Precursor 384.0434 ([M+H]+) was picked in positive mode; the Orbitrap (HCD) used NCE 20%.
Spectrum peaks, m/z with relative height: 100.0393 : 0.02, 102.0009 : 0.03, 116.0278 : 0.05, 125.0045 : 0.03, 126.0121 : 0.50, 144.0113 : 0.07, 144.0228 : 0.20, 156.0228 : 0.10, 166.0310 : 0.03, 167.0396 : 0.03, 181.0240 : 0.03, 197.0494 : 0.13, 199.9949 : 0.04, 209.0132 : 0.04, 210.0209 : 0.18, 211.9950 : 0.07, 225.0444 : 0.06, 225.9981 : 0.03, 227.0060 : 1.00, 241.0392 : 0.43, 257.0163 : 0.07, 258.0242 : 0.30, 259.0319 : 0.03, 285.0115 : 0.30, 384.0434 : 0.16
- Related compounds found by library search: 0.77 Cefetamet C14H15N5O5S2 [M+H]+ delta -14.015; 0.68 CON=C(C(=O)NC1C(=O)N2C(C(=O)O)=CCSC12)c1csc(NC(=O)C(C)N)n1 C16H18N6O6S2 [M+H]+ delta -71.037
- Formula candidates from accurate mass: C13H13N5O5S2 (+0.8 ppm), C16H16Cl2N3O2P (+1.1 ppm), C14H11F5NO4P (+4.0 ppm); 88 CHNOPSFCl formulas within 5 ppm
- Provide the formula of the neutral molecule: C13H13N5O5S2
- Which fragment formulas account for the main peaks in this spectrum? 285.0115 C9H9N4O3S2+; 241.0392 C8H9N4O3S+; 227.0060 C7H7N4OS2+; 144.0228 C4H6N3OS+; 126.0121 C4H4N3S+
- What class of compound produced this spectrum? Organoheterocyclic compounds > Lactams > Beta lactams
- Structure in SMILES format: CON=C(C(=O)NC1C(=O)N2C(C(=O)O)=CCSC12)c1csc(N)n1
- Compound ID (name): ceftizoxime
